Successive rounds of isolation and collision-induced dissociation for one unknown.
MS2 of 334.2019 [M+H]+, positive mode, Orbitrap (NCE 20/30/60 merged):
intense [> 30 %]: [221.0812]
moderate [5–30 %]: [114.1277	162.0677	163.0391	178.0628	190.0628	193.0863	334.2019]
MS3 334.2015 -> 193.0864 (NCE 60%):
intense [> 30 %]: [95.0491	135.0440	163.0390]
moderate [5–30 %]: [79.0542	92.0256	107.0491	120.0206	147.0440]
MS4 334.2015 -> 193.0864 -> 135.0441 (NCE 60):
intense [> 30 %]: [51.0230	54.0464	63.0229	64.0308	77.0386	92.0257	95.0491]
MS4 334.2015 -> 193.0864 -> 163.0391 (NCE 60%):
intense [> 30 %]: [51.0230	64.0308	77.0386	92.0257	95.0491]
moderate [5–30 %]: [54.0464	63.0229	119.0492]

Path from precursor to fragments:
C19H28NO4+ -(C8H15NO)-> C11H13O3+ -(C3H6O)-> C8H7O2+
C19H28NO4+ -(C8H15NO)-> C11H13O3+ -(C2H6)-> C9H7O3+
Based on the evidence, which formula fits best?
C19H27NO4
To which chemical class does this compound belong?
Phenylpropanoids and polyketides / Cinnamic acids and derivatives
Any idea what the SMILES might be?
COc1cc(C=CC(=O)N2CCCCCCC2)cc(OC)c1OC
Give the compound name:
Cinoctramide
